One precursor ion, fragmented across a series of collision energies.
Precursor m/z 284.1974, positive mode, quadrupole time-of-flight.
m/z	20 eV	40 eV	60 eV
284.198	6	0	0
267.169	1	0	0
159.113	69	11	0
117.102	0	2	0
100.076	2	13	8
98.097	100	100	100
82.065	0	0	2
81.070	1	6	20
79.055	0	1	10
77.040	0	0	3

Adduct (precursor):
[M+H]+
Formula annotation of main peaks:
159.113 C7H15N2O2+, 100.076 C5H10NO+, 98.097 C6H12N+, 81.070 C6H9+, 79.055 C6H7+
Determine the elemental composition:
C14H25N3O3
Proposed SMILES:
N(CC1CN(C(=O)C2(N)CCCCC2)CCO1)C(C)=O
